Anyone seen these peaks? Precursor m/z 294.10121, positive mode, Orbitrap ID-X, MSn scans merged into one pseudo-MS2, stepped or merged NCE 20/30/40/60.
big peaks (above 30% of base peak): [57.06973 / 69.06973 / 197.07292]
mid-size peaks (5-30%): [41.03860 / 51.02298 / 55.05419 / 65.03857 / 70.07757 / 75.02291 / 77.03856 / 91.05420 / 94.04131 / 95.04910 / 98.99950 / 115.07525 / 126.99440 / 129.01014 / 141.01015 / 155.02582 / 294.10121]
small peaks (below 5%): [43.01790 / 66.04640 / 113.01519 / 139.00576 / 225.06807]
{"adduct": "[M+H]+", "candidate_formulas": "C10H17FN3O4P (-0.5 ppm), C11H17ClFN3O3 (-1.1 ppm), C9H13F2N5O4 (+1.3 ppm), C11H19NO6S (+2.1 ppm), C14H16ClN3O2 (+2.8 ppm); 19 CHNOPSFCl formulas within 5 ppm", "formula": "C14H16ClN3O2", "precursor_ion": "C14H17ClN3O2+", "diagnostic_ions": "77.03856 = phenyl; 57.06973 = butyl cation", "class": "Benzenoids / Phenol ethers", "groups": "ketone, benzene ring, aryl chloride", "smiles": "CC(C)(C)C(=O)C(Oc1ccc(Cl)cc1)n1cncn1", "name": "triadimefon"}
